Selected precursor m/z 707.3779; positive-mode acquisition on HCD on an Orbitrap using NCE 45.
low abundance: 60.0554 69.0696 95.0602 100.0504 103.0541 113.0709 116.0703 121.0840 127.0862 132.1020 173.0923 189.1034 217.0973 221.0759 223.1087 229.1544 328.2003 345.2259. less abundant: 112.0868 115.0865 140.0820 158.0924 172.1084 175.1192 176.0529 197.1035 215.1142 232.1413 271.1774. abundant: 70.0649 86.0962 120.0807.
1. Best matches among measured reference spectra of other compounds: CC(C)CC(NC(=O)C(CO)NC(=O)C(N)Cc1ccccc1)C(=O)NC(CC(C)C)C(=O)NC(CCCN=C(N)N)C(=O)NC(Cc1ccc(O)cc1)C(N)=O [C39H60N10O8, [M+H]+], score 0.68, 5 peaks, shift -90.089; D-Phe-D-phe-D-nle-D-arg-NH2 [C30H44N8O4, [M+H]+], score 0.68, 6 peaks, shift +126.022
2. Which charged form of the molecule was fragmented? [M]+
3. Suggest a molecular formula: C32H53N9O7S
4. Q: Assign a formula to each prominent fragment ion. 120.0807 C8H10N+, 86.0962 C5H12N+, 70.0649 C4H8N+
